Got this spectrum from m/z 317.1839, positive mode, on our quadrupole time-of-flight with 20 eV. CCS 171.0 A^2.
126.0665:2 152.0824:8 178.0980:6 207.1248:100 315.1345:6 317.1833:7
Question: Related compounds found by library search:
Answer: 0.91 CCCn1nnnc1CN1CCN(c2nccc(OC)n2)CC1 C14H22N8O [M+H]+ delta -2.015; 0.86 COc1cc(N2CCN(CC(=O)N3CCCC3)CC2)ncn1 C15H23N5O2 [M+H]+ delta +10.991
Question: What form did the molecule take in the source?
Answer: [M+H]+
Question: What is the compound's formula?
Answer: C14H20N8O
Question: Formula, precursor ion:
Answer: C14H21N8O+
Question: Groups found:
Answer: methoxy, tertiary amine, piperazine, pyrimidine
Question: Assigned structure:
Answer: COc1ccnc(N2CCN(Cc3nnnn3C3CC3)CC2)n1
